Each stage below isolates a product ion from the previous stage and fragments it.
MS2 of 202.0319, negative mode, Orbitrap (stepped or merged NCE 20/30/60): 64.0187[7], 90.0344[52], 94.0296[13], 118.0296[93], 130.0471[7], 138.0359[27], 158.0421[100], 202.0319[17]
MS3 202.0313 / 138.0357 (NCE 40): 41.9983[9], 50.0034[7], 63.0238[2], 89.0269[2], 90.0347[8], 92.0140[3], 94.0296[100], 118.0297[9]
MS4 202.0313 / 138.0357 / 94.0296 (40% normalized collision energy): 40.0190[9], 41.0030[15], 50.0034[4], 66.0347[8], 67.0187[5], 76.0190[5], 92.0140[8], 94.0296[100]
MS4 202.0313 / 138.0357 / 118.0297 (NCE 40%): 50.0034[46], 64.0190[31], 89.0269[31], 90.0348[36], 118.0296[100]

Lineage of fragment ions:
C8H6F2NO3-, minus CHFO2 gives C7H5FNO-, minus C2HF gives C5H4NO-
C8H6F2NO3-, minus CHFO2 gives C7H5FNO-, minus FH gives C7H4NO-
Note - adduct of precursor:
[M-H]-
What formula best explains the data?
C8H7F2NO3
Compound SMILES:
O=C(O)c1ccn(CC(F)F)c(=O)c1
Annotated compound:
1-(2,2-difluoroethyl)-2-oxo-1,2-dihydropyridine-4-carboxylic acid
